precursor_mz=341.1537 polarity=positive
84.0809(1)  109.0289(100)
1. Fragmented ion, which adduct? [M+H]+
2. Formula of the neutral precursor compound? C16H24N2O4S
3. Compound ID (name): N-cyclopentyl-1-(5-methylfuran-2-carbonyl)piperidine-3-sulfonamide
4. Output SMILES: c1(C)ccc(C(=O)N2CCCC(S(=O)(=O)NC3CCCC3)C2)o1
5. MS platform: Bruker timsTOF Pro 2
6. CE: 60 eV
7. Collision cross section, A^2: 178.8
